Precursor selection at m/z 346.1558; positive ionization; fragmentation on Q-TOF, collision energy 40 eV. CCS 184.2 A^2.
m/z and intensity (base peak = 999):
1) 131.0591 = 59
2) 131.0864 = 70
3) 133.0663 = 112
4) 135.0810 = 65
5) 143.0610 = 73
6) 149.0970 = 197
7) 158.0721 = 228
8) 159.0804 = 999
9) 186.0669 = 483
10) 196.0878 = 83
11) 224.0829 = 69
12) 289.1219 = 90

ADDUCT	[M+H]+
NEUTRAL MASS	345.1477
PRECURSOR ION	C21H20N3O2+
FRAGMENTS	159.0804 C11H11O+; 158.0721 C9H8N3+; 133.0663 C9H9O+
FORMULA	C21H19N3O2
RDBE	14
GROUPS	aniline nitrogen, benzene ring, pyrazole
SMILES	CCc1ccc2c(CNc3ccn(-c4ccccc4)n3)cc(=O)oc2c1
